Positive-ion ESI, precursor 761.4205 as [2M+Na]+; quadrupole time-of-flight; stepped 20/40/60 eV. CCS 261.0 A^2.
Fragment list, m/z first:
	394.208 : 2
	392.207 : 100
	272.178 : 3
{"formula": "C20H27N5O2", "rdbe": "10"}
